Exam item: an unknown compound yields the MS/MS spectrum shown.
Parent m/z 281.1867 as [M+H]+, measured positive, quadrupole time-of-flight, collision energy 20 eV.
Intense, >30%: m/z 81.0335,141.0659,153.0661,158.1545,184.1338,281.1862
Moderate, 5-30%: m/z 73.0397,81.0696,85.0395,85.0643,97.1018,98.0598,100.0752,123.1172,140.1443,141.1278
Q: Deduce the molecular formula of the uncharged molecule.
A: C15H24N2O3
Q: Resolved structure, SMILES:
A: CC(C)(C)C1OCCC1CNC(=O)NCc1ccco1
